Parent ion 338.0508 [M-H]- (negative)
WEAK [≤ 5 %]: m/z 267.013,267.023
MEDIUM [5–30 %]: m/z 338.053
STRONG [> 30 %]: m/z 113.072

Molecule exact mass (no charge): 339.0582. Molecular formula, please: C14H18BrN3O2. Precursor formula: C14H17BrN3O2-. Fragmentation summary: 267.013 C11H12BrN2O-, 113.072 C5H9N2O-. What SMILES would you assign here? O=C(NCc1cc(C)ccc1Br)N1CCNC(=O)CC1. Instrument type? Bruker timsTOF Pro 2. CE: 20 eV. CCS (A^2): 172.8.
